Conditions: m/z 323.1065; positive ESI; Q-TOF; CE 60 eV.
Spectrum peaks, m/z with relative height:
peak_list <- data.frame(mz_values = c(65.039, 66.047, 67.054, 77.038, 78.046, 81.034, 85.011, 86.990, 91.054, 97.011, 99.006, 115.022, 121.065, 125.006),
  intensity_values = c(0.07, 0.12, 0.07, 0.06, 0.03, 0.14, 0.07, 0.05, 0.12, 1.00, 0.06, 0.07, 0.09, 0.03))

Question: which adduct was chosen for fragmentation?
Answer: [M+H]+
Question: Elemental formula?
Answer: C15H18N2O4S
Question: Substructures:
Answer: methoxy, benzene ring
Question: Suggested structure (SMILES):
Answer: COc1cc(C)cc(-c2noc(CC3CCCS3(=O)=O)n2)c1
Question: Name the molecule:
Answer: 2-{[3-(3-methoxy-5-methylphenyl)-1,2,4-oxadiazol-5-yl]methyl}-1lambda6-thiolane-1,1-dione
